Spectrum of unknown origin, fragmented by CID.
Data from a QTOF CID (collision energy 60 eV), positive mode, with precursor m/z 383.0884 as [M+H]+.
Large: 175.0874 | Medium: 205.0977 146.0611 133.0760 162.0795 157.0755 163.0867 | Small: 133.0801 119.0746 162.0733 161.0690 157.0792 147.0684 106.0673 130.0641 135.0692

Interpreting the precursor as [M+H]+ gives M = 383.0884 - 1.0073, i.e. 382.0811 Da.
Mass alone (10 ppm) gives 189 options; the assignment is C17H16F2N2O4S, error +3.2 ppm, RDBE 10.
Main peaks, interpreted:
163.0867 C9H11N2O+, loss of C8H6F2O3S
161.0690 C9H9N2O+, loss of C8H8F2O3S
157.0755 C10H9N2+, loss of C7H8F2O4S
133.0760 C8H9N2+, loss of C9H8F2O4S
Substructures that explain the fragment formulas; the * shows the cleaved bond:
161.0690 *Nc1ccc2c(c1)CCC(=O)N2*
Compound: COCN1C(=O)CCc2cc(NS(=O)(=O)c3ccc(F)cc3F)ccc21; Formula: C17H16F2N2O4S
